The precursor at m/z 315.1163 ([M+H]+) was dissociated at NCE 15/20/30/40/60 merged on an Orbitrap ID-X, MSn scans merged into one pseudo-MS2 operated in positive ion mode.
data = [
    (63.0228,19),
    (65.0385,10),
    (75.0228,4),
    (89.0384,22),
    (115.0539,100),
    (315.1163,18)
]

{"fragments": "115.0539 C9H7+; 89.0384 C7H5+; 75.0228 C6H3+; 65.0385 C5H5+; 63.0228 C5H3+", "formula": "C17H18N2O2S", "rdbe": "10", "smiles": "NS(=O)(=O)c1ccc(CCNCC#Cc2ccccc2)cc1"}
